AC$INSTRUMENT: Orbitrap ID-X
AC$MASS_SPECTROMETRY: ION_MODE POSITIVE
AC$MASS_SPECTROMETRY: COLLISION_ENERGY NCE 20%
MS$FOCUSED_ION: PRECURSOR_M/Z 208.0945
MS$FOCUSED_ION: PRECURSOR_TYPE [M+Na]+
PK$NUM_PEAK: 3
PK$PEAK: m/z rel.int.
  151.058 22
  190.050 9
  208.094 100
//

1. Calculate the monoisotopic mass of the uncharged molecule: 185.1052
2. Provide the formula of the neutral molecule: C9H15NO3
